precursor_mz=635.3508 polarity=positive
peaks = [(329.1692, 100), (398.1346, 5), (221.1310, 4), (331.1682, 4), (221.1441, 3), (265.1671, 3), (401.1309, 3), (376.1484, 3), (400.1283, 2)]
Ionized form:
[2M+Na]+
Elemental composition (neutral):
C14H22N6O2
Instrument:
Bruker timsTOF Pro 2
CE:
20 eV
CCS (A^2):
252.4
